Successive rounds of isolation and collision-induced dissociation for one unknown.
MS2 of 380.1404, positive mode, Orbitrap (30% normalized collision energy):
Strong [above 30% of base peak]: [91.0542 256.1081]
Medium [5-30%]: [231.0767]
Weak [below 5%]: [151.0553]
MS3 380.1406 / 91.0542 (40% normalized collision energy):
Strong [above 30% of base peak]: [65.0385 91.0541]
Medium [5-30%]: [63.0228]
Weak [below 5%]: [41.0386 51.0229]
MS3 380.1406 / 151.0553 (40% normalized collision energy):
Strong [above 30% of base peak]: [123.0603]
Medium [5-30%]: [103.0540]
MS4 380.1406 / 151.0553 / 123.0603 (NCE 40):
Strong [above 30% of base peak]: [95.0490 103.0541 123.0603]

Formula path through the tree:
C21H19FN3O3+, minus C14H12FN3O3 gives C7H7+
C21H19FN3O3+, minus C12H11N3O2 gives C9H8FO+, minus CO gives C8H8F+
ADDUCT	[M+H]+
FORMULA	C21H18FN3O3
SMILES	O=C(c1cnc(OCc2ccccc2)cn1)N1CCOc2cccc(F)c2C1
